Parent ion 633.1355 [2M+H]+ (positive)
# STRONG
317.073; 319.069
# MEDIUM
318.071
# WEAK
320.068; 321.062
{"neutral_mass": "316.0648", "formula": "C13H17ClN2O3S", "instrument": "Bruker timsTOF Pro 2", "collision_energy": "20 eV", "ccs": "242.7"}
